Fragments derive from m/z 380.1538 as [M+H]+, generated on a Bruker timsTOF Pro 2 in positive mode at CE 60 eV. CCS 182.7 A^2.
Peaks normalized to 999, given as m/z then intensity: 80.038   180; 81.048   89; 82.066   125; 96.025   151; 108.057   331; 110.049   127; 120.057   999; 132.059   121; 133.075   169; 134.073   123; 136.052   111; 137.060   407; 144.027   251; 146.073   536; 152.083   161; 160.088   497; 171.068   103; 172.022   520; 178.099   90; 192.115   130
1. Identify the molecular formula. C17H19F2N5O3
2. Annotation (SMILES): COC1CC(CNC(=O)c2ccnc(OC(F)F)c2)N(c2ccncn2)C1
